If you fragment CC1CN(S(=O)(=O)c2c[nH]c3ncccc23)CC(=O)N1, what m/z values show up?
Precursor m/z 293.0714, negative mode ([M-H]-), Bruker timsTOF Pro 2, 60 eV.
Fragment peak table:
high, >30%: [115.0303 [C7H3N2-],116.0386 [C7H4N2-],117.0462 [C7H5N2-]]
mid, 5-30%: [132.0320]
